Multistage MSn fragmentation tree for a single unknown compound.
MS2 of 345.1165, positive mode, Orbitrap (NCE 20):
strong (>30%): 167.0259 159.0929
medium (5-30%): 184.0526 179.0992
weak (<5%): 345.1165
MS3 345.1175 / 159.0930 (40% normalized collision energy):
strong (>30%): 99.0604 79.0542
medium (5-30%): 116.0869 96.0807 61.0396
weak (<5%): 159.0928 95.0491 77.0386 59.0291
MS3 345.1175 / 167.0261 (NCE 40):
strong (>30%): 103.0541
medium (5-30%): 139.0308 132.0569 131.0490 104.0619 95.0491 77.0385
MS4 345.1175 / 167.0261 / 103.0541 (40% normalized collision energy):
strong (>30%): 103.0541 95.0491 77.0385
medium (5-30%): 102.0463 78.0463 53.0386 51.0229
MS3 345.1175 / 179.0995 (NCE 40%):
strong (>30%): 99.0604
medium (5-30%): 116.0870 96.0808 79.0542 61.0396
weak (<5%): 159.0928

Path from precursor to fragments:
C16H20ClF2N2O2+, minus C9H8ClFO gives C7H12FN2O+
C16H20ClF2N2O2+, minus C7H12F2N2O gives C9H8ClO+, minus CHClO gives C8H7+
Q: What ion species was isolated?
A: [M+H]+
Q: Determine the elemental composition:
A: C16H19ClF2N2O2
Q: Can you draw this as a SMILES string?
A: O1CCC(NC(=O)NC2CCC(F)(F)CC2)c2cccc(Cl)c21
